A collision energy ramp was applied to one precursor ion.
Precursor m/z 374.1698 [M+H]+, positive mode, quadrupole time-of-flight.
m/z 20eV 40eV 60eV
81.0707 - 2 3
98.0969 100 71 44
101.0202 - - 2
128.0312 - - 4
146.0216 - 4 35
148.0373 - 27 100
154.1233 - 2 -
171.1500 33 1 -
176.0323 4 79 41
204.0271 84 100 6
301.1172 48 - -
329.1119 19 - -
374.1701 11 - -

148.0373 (C6H5F3N+) becomes the base peak at high energy, while 98.0969 (C6H12N+) holds that role at low energy.
{"fragments": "329.1119 C15H16F3N2O3+, 301.1172 C14H16F3N2O2+, 204.0271 C8H5F3NO2+, 176.0323 C7H5F3NO+, 171.1500 C9H19N2O+, 148.0373 C6H5F3N+, 146.0216 C6H3F3N+, 98.0969 C6H12N+", "formula": "C17H22F3N3O3", "smiles": "CCNC(=O)C1(NC(=O)Cn2cccc(C(F)(F)F)c2=O)CCCCC1"}
